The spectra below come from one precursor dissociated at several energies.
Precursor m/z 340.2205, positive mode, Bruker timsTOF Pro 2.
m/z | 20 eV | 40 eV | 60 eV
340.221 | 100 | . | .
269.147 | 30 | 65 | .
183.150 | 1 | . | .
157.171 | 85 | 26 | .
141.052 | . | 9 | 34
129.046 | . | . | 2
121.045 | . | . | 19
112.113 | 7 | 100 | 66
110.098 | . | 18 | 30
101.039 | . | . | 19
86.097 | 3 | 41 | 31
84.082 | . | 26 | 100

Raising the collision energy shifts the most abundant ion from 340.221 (C18H28F2N3O+) to 84.082 (C5H10N+).
1. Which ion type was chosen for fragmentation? [M+H]+
2. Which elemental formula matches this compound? C18H27F2N3O
3. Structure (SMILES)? CCN(CCCN1CCCC1)C(=O)NCCc1ccc(F)cc1F
